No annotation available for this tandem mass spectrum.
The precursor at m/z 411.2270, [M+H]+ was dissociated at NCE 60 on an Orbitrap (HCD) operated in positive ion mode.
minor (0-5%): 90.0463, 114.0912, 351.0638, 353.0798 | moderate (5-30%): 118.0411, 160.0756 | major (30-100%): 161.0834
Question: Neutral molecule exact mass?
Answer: 410.2206
Question: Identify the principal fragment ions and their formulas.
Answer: 161.0834 C10H11NO+, 160.0756 C10H10NO+, 118.0411 C8H6O+
Question: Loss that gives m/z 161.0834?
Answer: C14H20NO3
Question: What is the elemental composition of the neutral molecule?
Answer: C24H30N2O4
Question: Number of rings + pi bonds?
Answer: 11
Question: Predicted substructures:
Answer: amide; tertiary amine; benzene ring; morpholine
Question: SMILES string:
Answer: CC1(C)Cc2cccc(OCc3ccc(C(=O)NCCN4CCOCC4)cc3)c2O1
